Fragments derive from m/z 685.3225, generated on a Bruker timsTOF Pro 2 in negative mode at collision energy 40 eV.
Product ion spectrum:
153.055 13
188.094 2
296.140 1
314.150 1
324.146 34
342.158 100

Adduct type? [2M-H]-
Which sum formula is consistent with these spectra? C17H21N5O3
Main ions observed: 342.158 C17H20N5O3-, 153.055 C8H9O3-
Compute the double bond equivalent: 10
Output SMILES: CCn1nnnc1-c1cccc(NC(=O)C2CCC(C(=O)O)CC2)c1
